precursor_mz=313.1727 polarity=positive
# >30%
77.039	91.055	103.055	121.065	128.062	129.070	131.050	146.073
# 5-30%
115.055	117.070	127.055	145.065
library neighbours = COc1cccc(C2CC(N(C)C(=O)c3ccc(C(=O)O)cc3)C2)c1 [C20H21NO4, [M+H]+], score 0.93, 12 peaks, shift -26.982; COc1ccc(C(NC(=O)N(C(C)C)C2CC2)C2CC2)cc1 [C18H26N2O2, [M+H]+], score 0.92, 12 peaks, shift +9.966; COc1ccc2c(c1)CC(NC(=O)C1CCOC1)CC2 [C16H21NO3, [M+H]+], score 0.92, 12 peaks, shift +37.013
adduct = [M+H]+
formula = C16H22F2N2O2
fragments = 131.050 C9H7O+, 121.065 C8H9O+, 91.055 C7H7+
rdbe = 6
smiles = COc1cccc(C2CC(N(C)CC(=O)NCC(F)F)C2)c1
name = N-(2,2-difluoroethyl)-2-{methyl[(1r,3r)-3-(3-methoxyphenyl)cyclobutyl]amino}acetamide
instrument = Bruker timsTOF Pro 2
collision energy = 60 eV
ccs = 180.7
